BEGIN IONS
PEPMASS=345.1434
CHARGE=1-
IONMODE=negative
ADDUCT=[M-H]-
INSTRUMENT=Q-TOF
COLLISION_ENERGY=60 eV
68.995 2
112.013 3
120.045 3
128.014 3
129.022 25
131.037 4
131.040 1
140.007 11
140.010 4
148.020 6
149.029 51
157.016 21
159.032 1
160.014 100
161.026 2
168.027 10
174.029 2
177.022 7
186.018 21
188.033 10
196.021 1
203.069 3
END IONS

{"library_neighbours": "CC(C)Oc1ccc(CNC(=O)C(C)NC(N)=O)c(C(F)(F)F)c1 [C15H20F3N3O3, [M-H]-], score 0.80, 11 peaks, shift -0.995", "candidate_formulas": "C16H21F3N2O3 (+0.7 ppm), C14H18N8O3 (+1.4 ppm), C13H23ClN6O3 (-3.9 ppm), C21H27ClS (-4.4 ppm); 66 CHNOPSFCl formulas within 10 ppm", "formula": "C16H21F3N2O3", "precursor_ion": "C16H20F3N2O3-", "fragments": "203.069 C10H10F3O-, 188.033 C8H5F3NO-, 186.018 C8H3F3NO-, 168.027 C8H4F2NO-, 160.014 C7H3F3O-", "smiles": "CC(=O)NC(C)C(=O)NCc1ccc(OC(C)C)cc1C(F)(F)F"}
